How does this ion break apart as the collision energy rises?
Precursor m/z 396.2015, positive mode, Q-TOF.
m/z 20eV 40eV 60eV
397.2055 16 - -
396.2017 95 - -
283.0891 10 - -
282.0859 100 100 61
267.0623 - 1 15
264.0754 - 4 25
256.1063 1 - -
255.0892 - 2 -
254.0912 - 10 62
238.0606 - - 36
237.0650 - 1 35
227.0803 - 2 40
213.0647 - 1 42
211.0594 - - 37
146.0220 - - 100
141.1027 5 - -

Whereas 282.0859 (C13H11F3N3O+) is the most intense fragment under gentle conditions, 146.0220 (C6H3F3N+) prevails under harsh ones.
adduct	[M+H]+
fragments	282.0859 C13H11F3N3O+; 264.0754 C13H9F3N3+; 254.0912 C12H11F3N3+; 238.0606 C11H7F3N3+; 237.0650 C12H8F3N2+; 146.0220 C6H3F3N+
formula	C19H24F3N5O
smiles	CNCC1CCN(C(=O)c2cnn(-c3ccc(C(F)(F)F)cn3)c2C(C)C)C1
